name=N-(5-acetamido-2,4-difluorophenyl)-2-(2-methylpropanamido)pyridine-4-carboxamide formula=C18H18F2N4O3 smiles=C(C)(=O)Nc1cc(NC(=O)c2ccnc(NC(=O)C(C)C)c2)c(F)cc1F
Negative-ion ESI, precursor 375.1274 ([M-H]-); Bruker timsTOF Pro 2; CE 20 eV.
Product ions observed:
265.0745=57
285.0801=84
313.1124=125
335.1157=999
355.1219=932
375.1283=445
